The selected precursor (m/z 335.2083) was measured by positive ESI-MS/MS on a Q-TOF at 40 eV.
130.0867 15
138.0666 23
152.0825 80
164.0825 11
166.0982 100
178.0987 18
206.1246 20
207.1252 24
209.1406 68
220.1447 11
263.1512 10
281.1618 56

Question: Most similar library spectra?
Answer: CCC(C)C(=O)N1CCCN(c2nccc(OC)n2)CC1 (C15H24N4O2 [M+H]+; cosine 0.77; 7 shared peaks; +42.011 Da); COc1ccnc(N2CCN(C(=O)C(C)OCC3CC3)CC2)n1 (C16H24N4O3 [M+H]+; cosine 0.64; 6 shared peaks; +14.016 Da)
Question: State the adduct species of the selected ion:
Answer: [M+H]+
Question: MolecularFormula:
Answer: C17H26N4O3
Question: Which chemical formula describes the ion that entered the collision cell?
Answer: C17H27N4O3+
Question: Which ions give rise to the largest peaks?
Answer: 281.1618 C13H21N4O3+; 209.1406 C10H17N4O+; 207.1252 C10H15N4O+; 166.0982 C8H12N3O+; 152.0825 C7H10N3O+
Question: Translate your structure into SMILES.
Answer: COc1ccnc(N2CCCN(C(=O)C(C)OCC3CC3)CC2)n1
